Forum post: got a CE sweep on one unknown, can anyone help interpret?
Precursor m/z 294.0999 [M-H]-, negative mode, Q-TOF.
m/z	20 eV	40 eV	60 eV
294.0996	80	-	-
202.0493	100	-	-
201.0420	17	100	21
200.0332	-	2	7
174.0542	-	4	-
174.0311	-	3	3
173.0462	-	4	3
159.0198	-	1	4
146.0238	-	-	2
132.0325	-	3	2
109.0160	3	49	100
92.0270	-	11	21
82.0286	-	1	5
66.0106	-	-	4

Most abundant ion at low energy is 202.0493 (C9H6N4O2-); at high energy it is 109.0160 (C3HN4O-).
formula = C15H13N5O2
name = 3-[(pyridin-3-yl)methoxy]-N-(4H-1,2,4-triazol-3-yl)benzamide
smiles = O=C(Nc1nnc[nH]1)c1cccc(OCc2cccnc2)c1
